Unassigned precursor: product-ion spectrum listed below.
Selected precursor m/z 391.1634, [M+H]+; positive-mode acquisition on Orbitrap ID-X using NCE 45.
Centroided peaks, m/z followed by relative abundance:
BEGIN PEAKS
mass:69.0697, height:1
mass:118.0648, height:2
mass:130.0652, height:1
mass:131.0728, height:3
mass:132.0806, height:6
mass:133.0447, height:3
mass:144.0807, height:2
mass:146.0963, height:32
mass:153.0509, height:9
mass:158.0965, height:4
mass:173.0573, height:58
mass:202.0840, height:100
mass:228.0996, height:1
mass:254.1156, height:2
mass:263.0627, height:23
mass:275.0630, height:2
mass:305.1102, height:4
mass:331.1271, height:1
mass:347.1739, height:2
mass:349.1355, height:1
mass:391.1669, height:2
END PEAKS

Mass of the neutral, [M+H]+ basis: 391.1634 - 1.0073 = 390.1561 Da
63 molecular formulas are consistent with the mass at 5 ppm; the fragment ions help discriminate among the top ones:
C14H21F3N8S -0.2 ppm, 99%
C16H27FN4O2S2 +0.5 ppm, 100%
C21H21F3N2O2 +1.6 ppm, 100%
Equal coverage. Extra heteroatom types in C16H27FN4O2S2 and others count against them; C21H21F3N2O2 stands (+1.6 ppm, RDBE 11).
Sub-formulas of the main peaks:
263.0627 C13H9F2N2O2+, loss of C8H13F
202.0840 C10H11F3N+, loss of C11H11NO2
173.0573 C9H8F3+, loss of C12H14N2O2
158.0965 C11H12N+, loss of C10H10F3NO2
153.0509 C9H7F2+, loss of C12H15FN2O2
146.0963 C10H12N+, loss of C11H10F3NO2
132.0806 C9H10N+, loss of C12H12F3NO2
Substructures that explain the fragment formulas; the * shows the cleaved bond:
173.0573 *CCc1ccc(C(F)(F)F)cc1
Identified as O=C1Nc2ccccc2C2(CCN(CCc3ccc(C(F)(F)F)cc3)CC2)O1 (molecular formula C21H21F3N2O2).
